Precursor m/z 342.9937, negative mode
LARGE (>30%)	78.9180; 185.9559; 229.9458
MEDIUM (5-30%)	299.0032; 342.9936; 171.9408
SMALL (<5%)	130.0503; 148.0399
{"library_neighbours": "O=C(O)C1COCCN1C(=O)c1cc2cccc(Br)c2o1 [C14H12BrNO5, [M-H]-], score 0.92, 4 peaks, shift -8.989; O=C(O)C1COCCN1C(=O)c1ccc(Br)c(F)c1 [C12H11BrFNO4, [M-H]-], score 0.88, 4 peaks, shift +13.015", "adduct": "[M-H]-", "formula": "C12H13BrN2O5", "fragments": "299.0032 C11H12BrN2O3-; 185.9559 C6H5BrNO-; 171.9408 C5H3BrNO-; 130.0503 C5H8NO3-; 78.9180 Br-", "neutral_losses": "CO2 (carbon dioxide) to 299.0032", "diagnostic_ions": "78.9180 = bromide", "smiles": "O=C(O)C1COCCN1C(=O)Cn1cc(Br)ccc1=O", "name": "4-[2-(5-bromo-2-oxo-1,2-dihydropyridin-1-yl)acetyl]morpholine-3-carboxylic acid", "instrument": "Bruker timsTOF Pro 2", "collision_energy": "stepped 20/40/60 eV", "ccs": "169.3"}
